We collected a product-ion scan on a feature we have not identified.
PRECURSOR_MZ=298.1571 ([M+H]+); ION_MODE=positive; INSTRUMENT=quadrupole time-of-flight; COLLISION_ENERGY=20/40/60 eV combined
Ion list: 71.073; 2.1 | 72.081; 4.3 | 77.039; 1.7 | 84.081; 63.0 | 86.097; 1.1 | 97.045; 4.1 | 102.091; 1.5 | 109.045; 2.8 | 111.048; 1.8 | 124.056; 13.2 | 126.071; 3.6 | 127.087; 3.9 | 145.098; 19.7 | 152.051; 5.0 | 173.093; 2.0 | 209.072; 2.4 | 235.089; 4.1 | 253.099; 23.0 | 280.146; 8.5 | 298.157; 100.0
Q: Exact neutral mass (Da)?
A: 297.1489
Q: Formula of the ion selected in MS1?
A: C14H21FN3O3+
Q: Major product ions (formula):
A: 253.099 C12H14FN2O3+, 145.098 C6H13N2O2+, 84.081 C5H10N+
Q: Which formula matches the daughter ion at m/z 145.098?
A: C6H13N2O2+
Q: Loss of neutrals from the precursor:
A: C2H7N (dimethylamine or ethylamine) to 253.099
Q: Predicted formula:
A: C14H20FN3O3
Q: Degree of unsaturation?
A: 6
Q: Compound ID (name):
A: N-[3-(dimethylamino)-2-hydroxypropyl]-N'-(3-fluoro-4-methylphenyl)ethanediamide
Q: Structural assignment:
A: Cc1ccc(NC(=O)C(=O)NCC(O)CN(C)C)cc1F
